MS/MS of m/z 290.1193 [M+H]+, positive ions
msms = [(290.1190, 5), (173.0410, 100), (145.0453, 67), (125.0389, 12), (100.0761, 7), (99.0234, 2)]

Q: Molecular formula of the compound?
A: C16H16FNO3
Q: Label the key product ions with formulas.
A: 173.0410 C11H6FO+; 145.0453 C10H6F+; 125.0389 C10H5+; 100.0761 C5H10NO+
Q: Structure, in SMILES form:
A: O=C(c1ccc(F)c2ccccc12)N1CC(O)CC1CO
Q: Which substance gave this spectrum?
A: (3S,5S)-1-(4-fluoronaphthalene-1-carbonyl)-5-(hydroxymethyl)pyrrolidin-3-ol
Q: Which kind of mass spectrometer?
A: Bruker timsTOF Pro 2
Q: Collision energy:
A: 20/40/60 eV combined
Q: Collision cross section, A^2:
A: 164.5
